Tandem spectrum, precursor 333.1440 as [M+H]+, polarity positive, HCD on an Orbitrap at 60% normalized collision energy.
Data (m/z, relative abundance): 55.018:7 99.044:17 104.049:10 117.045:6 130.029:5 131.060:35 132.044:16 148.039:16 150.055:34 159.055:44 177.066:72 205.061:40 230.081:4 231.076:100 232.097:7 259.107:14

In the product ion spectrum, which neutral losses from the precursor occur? C3H6O2 (C3H6O2 (methyl acetate or propionic acid)) to 259.107
Give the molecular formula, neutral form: C17H20N2O5
What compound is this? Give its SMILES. CCOC(=O)C(CC)c1cc2n(c(=O)c1C#N)CCC21OCCO1
